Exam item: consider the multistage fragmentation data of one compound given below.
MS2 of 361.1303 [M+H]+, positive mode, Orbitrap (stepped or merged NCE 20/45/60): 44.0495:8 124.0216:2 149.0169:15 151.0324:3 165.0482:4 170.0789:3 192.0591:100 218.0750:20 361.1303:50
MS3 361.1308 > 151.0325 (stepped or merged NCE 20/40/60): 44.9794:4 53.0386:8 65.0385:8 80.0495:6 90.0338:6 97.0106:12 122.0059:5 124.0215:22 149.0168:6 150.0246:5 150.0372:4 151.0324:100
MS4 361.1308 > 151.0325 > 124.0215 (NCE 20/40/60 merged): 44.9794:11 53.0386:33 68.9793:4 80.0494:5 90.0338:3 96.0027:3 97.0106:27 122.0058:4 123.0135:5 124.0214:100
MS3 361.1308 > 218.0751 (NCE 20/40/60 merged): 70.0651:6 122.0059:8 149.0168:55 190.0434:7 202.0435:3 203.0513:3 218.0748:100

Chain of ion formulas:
C15H20F3N4OS+ -(C8H13F3N2O)-> C7H7N2S+ -(CHN)-> C6H6NS+
C15H20F3N4OS+ -(C4H8F3NO)-> C11H12N3S+
FORMULA: C15H19F3N4OS
SMILES: Cc1cc2c(N3CCN(CC(C)(O)C(F)(F)F)CC3)ncnc2s1
